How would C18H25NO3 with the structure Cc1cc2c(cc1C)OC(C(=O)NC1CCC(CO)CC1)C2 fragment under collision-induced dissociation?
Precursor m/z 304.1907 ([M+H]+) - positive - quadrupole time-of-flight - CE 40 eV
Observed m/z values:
ProductMz = 67.0543 91.0545 93.0701 95.0860 119.0862 147.0811
abundance = 7 6 5 34 63 100
